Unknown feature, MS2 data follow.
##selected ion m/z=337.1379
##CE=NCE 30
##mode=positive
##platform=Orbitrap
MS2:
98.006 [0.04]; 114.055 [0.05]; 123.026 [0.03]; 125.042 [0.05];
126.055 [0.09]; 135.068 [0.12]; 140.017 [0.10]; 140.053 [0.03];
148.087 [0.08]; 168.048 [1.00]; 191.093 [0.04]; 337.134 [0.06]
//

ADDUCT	[M+H]+
FORMULA	C17H21FN2O2S
SMILES	CC(O)(CNCc1cnc(C2CCCO2)s1)c1ccc(F)cc1
